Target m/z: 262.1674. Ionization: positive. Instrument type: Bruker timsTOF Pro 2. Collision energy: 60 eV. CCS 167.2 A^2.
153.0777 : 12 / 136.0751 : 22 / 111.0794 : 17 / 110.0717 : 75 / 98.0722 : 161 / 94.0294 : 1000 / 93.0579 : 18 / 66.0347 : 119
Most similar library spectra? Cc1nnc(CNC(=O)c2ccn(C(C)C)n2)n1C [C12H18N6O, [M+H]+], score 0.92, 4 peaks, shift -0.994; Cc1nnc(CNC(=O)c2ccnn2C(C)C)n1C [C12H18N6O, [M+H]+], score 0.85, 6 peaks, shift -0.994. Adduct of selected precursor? [M+H]+. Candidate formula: C13H19N5O. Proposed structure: Cc1nnc(CNC(=O)c2cccn2C(C)C)n1C.
